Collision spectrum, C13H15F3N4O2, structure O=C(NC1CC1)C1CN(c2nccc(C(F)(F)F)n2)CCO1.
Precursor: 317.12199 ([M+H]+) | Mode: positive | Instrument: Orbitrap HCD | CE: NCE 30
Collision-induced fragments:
| Ion m/z | Relative intensity | annotation |
| ---: | ---: | ---: |
| 58.06501 | 303 | C3H8N+ |
| 204.07440 | 92 | C8H9F3N3+ |
| 214.05885 | 26 | C9H7F3N3+ |
| 232.06931 | 999 | C9H9F3N3O+ |
| 317.12207 | 117 | C13H16F3N4O2+ |
